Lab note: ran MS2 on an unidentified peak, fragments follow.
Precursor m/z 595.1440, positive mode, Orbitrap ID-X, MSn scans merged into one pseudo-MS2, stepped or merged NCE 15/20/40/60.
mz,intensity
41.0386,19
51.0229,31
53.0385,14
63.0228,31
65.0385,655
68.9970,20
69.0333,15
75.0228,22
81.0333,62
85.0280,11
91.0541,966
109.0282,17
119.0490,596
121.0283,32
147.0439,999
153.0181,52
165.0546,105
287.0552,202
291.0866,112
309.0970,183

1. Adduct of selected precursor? [M+H]+
2. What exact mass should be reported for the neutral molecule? 594.1373
3. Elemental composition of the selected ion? C30H27O13+
4. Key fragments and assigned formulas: 309.0970 C15H17O7+, 291.0866 C15H15O6+, 287.0552 C15H11O6+, 165.0546 C9H9O3+, 147.0439 C9H7O2+, 119.0490 C8H7O+, 91.0541 C7H7+, 65.0385 C5H5+
5. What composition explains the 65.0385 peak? C5H5+
6. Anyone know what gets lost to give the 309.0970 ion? C15H10O6
7. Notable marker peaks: 153.0181 = flavonoid A-ring RDA ion (1,3A+), 147.0439 = coumaroyl acylium, 91.0541 = benzyl/tropylium
8. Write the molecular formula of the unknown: C30H26O13
9. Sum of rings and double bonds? 18
10. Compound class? Flavonoids / Flavonoid glycosides
11. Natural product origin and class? Shikimates and Phenylpropanoids > Flavonoids > Flavonols
12. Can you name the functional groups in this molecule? ester; phenol; alcohol; glycoside; benzene ring
13. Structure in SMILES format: O=C(C=Cc1ccc(O)cc1)OCC1OC(Oc2c(-c3ccc(O)cc3)oc3cc(O)cc(O)c3c2=O)C(O)C(O)C1O
14. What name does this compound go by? Tiliroside
